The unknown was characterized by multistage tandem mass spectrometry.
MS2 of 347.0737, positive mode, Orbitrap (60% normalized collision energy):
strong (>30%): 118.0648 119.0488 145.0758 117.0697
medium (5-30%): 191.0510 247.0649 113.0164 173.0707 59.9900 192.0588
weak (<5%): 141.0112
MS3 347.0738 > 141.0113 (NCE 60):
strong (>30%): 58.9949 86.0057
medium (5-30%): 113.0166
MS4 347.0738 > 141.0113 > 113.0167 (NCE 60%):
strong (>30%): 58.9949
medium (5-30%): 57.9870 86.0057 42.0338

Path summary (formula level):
C14H15N6OS2+ -(C9H10N4S)-> C5H5N2OS+ -(CO)-> C4H5N2S+
Q: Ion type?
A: [M+H]+
Q: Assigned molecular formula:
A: C14H14N6OS2
Q: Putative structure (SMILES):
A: Nn1c(SCC(=O)Nc2nccs2)nnc1-c1ccc(C)cc1
